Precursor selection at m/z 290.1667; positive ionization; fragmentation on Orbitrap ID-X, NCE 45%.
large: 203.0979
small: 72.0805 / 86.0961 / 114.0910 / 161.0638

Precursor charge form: [M+H]+. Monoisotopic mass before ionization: 289.1590. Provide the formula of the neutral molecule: C16H20FN3O. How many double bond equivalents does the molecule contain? 8. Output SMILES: CCN(C)C(=O)C(C)Nc1cc(C)nc2ccc(F)cc12.
